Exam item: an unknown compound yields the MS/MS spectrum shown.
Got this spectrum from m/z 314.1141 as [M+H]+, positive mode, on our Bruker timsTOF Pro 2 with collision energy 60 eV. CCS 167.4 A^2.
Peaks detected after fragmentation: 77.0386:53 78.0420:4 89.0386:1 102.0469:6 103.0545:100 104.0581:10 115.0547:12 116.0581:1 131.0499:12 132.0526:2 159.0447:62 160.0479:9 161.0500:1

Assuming [M+H]+, what neutral mass results? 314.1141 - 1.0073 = 313.1068 Da.
Filtering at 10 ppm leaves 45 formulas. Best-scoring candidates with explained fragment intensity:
C16H15N3O4 +1.8 ppm, 100%
C13H16FN3O5 -1.8 ppm, 100%
C10H16N7O3P +5.1 ppm, 100%
C9H12FN9O3 +6.7 ppm, 100%
Tied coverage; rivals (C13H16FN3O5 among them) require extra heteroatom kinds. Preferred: C16H15N3O4, +1.8 ppm, RDBE 11.
Assigned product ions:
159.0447 C10H7O2+, loss of C6H9N3O2
131.0499 C9H7O+, loss of C7H9N3O3
115.0547 C9H7+, loss of C7H9N3O4
103.0545 C8H7+, loss of C8H9N3O4
77.0386 C6H5+, loss of C10H11N3O4; phenyl
Structural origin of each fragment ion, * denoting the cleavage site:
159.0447 *C(=O)c1oc2ccccc2c1C
131.0499 *c1oc2ccccc2c1C
In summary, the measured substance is Cc1c(C(=O)N2CCOCC2c2ncon2)oc2ccccc12, of composition C16H15N3O4.
